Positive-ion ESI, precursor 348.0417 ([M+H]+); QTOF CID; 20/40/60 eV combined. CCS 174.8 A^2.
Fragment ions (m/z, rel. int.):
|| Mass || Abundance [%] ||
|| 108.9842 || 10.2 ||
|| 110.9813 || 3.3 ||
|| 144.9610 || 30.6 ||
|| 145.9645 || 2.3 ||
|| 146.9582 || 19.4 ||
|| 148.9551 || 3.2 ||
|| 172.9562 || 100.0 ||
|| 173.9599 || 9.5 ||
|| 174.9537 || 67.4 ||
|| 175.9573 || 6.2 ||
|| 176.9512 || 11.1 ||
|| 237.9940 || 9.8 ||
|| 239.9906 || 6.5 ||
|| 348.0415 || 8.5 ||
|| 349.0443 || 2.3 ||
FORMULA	C15H11Cl2N5O
SMILES	c1c(Cl)ccc(C(=O)Nc2ccnn2-c2ccc(C)nn2)c1Cl
